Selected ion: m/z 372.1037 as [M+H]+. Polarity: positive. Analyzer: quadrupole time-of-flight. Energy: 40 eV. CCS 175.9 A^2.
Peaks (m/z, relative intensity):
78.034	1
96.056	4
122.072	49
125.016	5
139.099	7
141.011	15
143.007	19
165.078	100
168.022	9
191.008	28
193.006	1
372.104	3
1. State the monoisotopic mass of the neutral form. 371.0961
2. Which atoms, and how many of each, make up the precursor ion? C15H17ClF2N5O2+
3. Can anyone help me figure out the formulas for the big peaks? 191.008 C8H6ClF2O+; 96.056 C4H6N3+
4. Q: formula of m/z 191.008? C8H6ClF2O+
5. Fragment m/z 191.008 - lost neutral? C7H11N5O
6. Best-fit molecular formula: C15H16ClF2N5O2
7. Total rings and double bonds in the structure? 9
8. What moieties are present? urea; benzene ring; aryl chloride
9. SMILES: O=C(NCc1cc(Cl)ccc1OC(F)F)NC1CCc2ncnn2C1
